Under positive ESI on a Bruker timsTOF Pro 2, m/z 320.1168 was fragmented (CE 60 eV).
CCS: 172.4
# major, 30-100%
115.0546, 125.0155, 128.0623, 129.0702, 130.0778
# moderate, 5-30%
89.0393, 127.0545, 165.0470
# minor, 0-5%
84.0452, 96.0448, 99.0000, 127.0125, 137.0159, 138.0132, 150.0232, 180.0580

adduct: [M+H]+
neutral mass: 319.1088
precursor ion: C16H19ClN3O2+
fragments: 130.0778 C10H10+, 129.0702 C10H9+, 125.0155 C7H6Cl+
diagnostic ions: 125.0155 = chlorobenzyl
formula: C16H18ClN3O2
rdbe: 9
groups: urea, benzene ring, pyrrolidine, aryl chloride
smiles: Cc1cc(CNC(=O)N2CCCC2c2cccc(Cl)c2)no1
name: 2-(3-chlorophenyl)-N-[(5-methyl-1,2-oxazol-3-yl)methyl]pyrrolidine-1-carboxamide
